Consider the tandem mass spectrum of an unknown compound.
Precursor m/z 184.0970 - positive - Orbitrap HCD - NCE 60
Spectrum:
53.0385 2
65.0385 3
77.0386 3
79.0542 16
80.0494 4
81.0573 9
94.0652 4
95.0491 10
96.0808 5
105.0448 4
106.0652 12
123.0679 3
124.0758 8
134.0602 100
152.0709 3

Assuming [M+H]+, subtracting the adduct gives 184.0970 - 1.0073 = 183.0897 Da for the neutral.
Considering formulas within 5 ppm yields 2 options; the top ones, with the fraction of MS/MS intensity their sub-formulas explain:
C9H13NO3 +1.0 ppm, 45%
C7H15F2NS +2.2 ppm, 0%
m/z 124.0758 -> C7H10NO+ (from C9H13NO3); no match within C7H15F2NS.
Formula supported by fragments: C9H13NO3, +1.0 ppm, RDBE 4.
Fragment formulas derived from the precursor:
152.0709 C8H10NO2+, loss of methanol (CH4O)
134.0602 C8H8NO+, loss of CH6O2
124.0758 C7H10NO+, loss of C2H4O2
123.0679 C7H9NO+, loss of C2H5O2
106.0652 C7H8N+, loss of C2H6O3
96.0808 C6H10N+, loss of C3H4O3
94.0652 C6H8N+, loss of C3H6O3
81.0573 C5H7N+, loss of C4H7O3
80.0494 C5H6N+, loss of C4H8O3
NP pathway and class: Alkaloids; Nicotinic acid alkaloids; Pyridine alkaloids
In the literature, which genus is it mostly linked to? Ginkgo
So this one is Ginkgotoxin, C9H13NO3, with SMILES COCc1c(CO)cnc(C)c1O.
